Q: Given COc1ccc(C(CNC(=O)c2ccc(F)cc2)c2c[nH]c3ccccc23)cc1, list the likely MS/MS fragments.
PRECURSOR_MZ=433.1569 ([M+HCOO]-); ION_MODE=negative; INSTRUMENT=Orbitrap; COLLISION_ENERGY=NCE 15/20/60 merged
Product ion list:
Product m/z|int
387.149|100
220.075|37
41.998|22
138.035|19
44.998|6
